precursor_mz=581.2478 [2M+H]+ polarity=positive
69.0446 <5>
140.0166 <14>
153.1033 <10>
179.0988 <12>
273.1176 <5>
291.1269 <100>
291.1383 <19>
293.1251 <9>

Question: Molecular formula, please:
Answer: C14H18N4OS
Question: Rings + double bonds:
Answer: 8
Question: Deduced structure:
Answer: Cc1nc(C)c(C(=O)NCC2CCc3nccn3C2)s1
Question: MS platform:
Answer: Bruker timsTOF Pro 2
Question: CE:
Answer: 60 eV
Question: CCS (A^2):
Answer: 227.4
